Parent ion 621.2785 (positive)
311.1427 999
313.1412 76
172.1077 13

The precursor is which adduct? [2M+H]+
Elemental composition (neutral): C15H22N2O3S
Major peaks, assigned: 311.1427 C15H23N2O3S+
Instrument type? Bruker timsTOF Pro 2
Energy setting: 20 eV
Collision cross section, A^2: 245.9
